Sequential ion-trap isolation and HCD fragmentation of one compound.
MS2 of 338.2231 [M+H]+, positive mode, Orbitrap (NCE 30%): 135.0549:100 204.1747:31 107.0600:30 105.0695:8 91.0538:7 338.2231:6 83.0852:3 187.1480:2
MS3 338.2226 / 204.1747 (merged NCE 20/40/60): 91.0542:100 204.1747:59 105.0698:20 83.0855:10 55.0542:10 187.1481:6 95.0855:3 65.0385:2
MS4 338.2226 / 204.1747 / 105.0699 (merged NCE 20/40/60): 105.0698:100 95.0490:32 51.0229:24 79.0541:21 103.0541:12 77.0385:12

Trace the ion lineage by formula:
C21H28N3O+, minus C7H6N2O gives C14H22N+, minus C6H13N gives C8H9+
Predicted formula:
C21H27N3O
Suggested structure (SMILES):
O=C(NCC1(Cc2ccccc2)CCCCC1)C1CC1c1c[nH]cn1
